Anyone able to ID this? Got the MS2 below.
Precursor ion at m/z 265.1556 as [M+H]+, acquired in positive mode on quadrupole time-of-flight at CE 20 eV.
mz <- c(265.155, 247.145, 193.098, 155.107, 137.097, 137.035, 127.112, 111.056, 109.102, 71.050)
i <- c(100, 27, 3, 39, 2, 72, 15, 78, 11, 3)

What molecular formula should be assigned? C14H20N2O3
Candidate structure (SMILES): CC(C)C1OCCCC1C(=O)Nc1ncccc1O
